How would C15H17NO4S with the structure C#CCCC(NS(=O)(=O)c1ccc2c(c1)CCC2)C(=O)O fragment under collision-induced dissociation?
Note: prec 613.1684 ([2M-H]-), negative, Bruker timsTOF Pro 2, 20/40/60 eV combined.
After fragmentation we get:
# Product m/z	norm. int. [%]	ion
181.033	44.4	C9H9O2S-
196.044	5.0	C9H10NO2S-
306.081	100.0	C15H16NO4S-
CCS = 232.5
